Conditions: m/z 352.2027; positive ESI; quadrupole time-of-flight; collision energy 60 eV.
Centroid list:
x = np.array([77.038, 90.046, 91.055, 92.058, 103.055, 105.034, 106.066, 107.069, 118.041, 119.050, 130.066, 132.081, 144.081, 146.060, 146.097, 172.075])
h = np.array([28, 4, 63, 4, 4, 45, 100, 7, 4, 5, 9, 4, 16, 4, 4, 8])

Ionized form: [M+H]+
Mass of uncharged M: 351.1947
Report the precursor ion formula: C21H26N3O2+
Fragmentation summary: 144.081 C10H10N+, 106.066 C7H8N+, 105.034 C7H5O+, 91.055 C7H7+, 77.038 C6H5+
m/z 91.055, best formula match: C7H7+
Lost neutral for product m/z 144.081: C11H16N2O2
Key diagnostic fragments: 105.034 = benzoyl, 91.055 = benzyl/tropylium, 77.038 = phenyl
Proposed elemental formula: C21H25N3O2
What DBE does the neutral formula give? 11
Which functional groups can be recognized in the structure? amide, lactam, tertiary amine, benzene ring
Assigned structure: CN(C)Cc1ccc(C(=O)NC2CCC(=O)NC2c2ccccc2)cc1
